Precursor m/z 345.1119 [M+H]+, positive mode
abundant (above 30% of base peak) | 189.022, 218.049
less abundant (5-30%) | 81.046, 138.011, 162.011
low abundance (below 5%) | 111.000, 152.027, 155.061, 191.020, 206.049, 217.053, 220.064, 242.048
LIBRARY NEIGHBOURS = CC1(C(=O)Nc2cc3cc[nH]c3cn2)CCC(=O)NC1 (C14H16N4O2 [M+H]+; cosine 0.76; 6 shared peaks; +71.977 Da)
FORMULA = C17H17ClN4O2
FRAGMENTS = 218.049 C11H9ClN3+; 189.022 C10H6ClN2+; 81.046 C4H5N2+
SMILES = O=C1NCC(O)CC12CN(c1ccnc(-c3cccc(Cl)c3)n1)C2
NAME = 2-[2-(3-chlorophenyl)pyrimidin-4-yl]-8-hydroxy-2,6-diazaspiro[3.5]nonan-5-one
INSTRUMENT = Bruker timsTOF Pro 2
COLLISION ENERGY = 60 eV
CCS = 184.8
